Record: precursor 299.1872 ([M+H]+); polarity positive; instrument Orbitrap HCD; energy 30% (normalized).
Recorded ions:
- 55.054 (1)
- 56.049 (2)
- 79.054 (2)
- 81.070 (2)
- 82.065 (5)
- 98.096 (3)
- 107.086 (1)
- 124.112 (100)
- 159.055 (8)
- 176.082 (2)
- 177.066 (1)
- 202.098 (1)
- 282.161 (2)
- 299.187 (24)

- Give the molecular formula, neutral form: C17H22N4O
- Which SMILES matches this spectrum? Cn1nc(C(=O)NC2CC3CCCC(C2)N3)c2ccccc21
